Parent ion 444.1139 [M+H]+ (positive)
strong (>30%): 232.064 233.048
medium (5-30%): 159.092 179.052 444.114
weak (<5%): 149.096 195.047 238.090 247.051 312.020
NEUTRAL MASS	443.1070
FORMULA	C22H22ClN3O3S
FRAGMENTS	312.020 C12H11ClN3O3S+, 233.048 C12H10ClN2O+, 232.064 C12H11ClN3+, 195.047 C10H11O2S+, 179.052 C10H11OS+, 159.092 C10H11N2+
SMILES	O=c1ccc(-c2ccc(Cl)cc2)nn1CCNS(=O)(=O)c1ccc2c(c1)CCCC2
INSTRUMENT	Orbitrap ID-X
COLLISION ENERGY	NCE 30
